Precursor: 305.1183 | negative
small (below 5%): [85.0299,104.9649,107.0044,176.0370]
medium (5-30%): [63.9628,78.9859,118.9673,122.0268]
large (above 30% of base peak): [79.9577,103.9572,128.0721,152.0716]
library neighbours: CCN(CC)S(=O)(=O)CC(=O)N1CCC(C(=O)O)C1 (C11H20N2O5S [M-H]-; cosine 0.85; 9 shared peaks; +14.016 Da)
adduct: [M-H]-
candidate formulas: C12H22N2O5S (+2.1 ppm), C13H18N6OS (-2.3 ppm), C8H15F5N6O (+9.2 ppm), C12H19FN2O6 (+9.3 ppm); 41 CHNOPSFCl formulas within 10 ppm
formula: C12H22N2O5S
precursor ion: C12H21N2O5S-
fragments: 152.0716 C8H10NO2-; 128.0721 C6H10NO2-; 103.9572 C2O3S-
smiles: CC1(C(=O)O)CCN(C(=O)CS(=O)(=O)N(CC)CC)C1
instrument: Bruker timsTOF Pro 2
collision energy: 60 eV
ccs: 166.7
